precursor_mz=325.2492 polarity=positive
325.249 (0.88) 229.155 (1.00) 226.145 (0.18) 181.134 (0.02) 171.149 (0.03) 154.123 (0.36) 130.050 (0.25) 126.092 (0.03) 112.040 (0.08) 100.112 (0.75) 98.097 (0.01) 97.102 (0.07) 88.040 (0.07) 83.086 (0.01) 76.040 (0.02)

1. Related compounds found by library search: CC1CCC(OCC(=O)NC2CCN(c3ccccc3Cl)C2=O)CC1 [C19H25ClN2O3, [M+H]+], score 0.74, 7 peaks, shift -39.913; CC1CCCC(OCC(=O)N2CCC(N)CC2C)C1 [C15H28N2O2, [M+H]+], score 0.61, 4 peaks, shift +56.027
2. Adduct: [M+H]+
3. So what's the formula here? C18H32N2O3
4. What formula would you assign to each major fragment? 229.155 C11H21N2O3+, 154.123 C9H16NO+, 100.112 C6H14N+
5. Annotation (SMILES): CC1CCCC(OCC(=O)NCCC(=O)N2CCCCCC2)C1
6. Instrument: Bruker timsTOF Pro 2
7. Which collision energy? 20/40/60 eV combined
8. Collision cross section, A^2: 190.6
